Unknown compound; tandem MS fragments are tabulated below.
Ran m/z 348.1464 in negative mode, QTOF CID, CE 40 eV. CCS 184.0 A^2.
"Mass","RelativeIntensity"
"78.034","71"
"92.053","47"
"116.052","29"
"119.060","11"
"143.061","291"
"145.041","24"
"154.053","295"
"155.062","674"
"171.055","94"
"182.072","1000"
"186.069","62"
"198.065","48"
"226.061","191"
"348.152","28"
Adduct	[M-H]-
Formula	C19H19N5O2
Smiles	c1cncc(CN(C)C(=O)CNC(=O)c2cccc(-n3cccn3)c2)c1
Name	N-methyl-2-{[3-(1H-pyrazol-1-yl)phenyl]formamido}-N-[(pyridin-3-yl)methyl]acetamide
